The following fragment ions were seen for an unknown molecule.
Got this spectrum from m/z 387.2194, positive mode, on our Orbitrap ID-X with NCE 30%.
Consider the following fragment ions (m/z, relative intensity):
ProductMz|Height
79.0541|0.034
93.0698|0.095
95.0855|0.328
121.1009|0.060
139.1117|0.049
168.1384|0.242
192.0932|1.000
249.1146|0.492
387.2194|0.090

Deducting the [M+H]+ adduct from the precursor gives 387.2194 - 1.0073 = 386.2121 Da.
Accurate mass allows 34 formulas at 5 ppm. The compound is C21H27FN4O2 (+0.8 ppm, 10 rings plus double bonds).
Interpretation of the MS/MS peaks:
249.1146 C12H14FN4O+, loss of C9H14O
192.0932 C10H11FN3+, loss of C11H17NO2
168.1384 C10H18NO+, loss of C11H10FN3O
95.0855 C7H11+, loss of C14H17FN4O2
93.0698 C7H9+, loss of C14H19FN4O2
Putative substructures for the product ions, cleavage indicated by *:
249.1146 *NCC(=O)Nc1cc(C)nn1-c1ccc(F)cc1
192.0932 *Nc1cc(C)nn1-c1ccc(F)cc1
168.1384 *CNC1CCCC12CCOCC2
The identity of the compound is Cc1cc(NC(=O)CNC2CCCC23CCOCC3)n(-c2ccc(F)cc2)n1, formula C21H27FN4O2.
Stereo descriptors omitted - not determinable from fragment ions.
